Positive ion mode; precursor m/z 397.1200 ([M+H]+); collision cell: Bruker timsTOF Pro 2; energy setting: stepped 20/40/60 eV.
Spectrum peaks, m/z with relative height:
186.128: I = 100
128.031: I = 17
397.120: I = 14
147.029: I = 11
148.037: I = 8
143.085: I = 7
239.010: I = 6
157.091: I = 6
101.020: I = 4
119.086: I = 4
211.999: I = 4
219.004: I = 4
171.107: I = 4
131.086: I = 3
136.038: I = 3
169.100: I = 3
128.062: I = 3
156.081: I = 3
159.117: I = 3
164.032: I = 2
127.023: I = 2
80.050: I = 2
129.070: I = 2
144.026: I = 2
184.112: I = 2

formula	C19H19F3N2O2S
smiles	CCc1ccc(C2=CCN(S(=O)(=O)c3cccnc3C(F)(F)F)CC2)cc1
